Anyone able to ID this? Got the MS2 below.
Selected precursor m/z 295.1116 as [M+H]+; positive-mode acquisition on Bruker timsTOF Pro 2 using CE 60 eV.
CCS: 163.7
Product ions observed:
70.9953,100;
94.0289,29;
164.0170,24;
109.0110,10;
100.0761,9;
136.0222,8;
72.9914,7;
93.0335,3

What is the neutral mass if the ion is [M+H]+? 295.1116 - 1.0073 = 294.1043 Da.
Filtering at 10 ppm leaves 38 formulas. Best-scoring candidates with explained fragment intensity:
C14H18N2O3S +1.7 ppm, 96%
C11H19FN2O4S -2.2 ppm, 80%
C9H19ClN6OS +4.6 ppm, 80%
C8H19N6O2PS +5.2 ppm, 84%
C12H15FN6S -6.7 ppm, 62%
Most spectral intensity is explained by C14H18N2O3S; it sits at +1.7 ppm with RDBE 7.
Consistent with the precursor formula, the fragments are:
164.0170 C8H6NOS+, loss of C6H13NO2
136.0222 C7H6NS+, loss of C7H13NO3
100.0761 C5H10NO+, loss of C9H9NO2S; methylene-morpholinium
Substructures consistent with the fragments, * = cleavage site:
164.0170 *Cc1csc(-c2ccco2)n1
The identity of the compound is OCCC1COCCN1Cc1csc(-c2ccco2)n1, formula C14H18N2O3S.
